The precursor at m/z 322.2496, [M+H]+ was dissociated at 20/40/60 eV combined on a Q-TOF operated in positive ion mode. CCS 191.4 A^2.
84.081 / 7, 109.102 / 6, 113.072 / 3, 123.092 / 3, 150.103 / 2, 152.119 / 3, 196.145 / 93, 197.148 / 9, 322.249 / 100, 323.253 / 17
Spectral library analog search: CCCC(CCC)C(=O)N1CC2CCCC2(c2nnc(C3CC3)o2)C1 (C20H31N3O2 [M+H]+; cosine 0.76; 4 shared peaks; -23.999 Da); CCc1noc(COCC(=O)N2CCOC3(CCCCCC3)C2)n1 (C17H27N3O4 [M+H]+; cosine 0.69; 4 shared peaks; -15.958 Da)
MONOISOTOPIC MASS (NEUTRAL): 321.2416
Possible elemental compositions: C15H32FN3O3 (-1.4 ppm), C18H31N3O2 (+2.2 ppm), C16H30F3N3 (+9.8 ppm); 10 CHNOPSFCl formulas within 10 ppm
So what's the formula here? C18H31N3O2
Compound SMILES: CC(C)C(CC)CC(=O)N1CCC(c2ccnn2CCO)CC1
